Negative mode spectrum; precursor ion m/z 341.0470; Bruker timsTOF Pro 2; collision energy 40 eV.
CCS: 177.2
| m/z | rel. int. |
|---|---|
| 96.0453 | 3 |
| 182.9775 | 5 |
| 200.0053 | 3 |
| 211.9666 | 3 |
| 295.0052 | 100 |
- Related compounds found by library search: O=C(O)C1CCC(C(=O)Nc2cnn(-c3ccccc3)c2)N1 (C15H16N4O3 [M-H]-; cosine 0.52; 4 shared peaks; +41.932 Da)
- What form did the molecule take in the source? [M-H]-
- Neutral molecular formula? C15H16Cl2N2O3
- Identify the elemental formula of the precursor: C15H15Cl2N2O3-
- Which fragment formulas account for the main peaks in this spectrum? 295.0052 C13H9Cl2N2O2-; 200.0053 C9H8Cl2N-; 182.9775 C9H5Cl2-
- Proposed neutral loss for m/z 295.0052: C2H6O
- Can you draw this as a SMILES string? O=C(O)C1CCC(C(=O)N2CCc3c(ccc(Cl)c3Cl)C2)N1
